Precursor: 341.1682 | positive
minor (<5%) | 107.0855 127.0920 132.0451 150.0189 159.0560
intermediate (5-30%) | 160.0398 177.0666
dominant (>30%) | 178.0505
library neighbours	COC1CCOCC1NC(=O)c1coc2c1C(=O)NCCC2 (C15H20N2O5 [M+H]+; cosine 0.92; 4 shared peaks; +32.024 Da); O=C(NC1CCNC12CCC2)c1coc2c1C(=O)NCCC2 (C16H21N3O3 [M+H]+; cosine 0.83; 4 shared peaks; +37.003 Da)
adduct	[M+H]+
formula	C17H22F2N2O3
smiles	O=C(NCCC1CCC(F)(F)CC1)c1coc2c1C(=O)NCCC2
instrument	Bruker timsTOF Pro 2
collision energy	40 eV
ccs	183.8
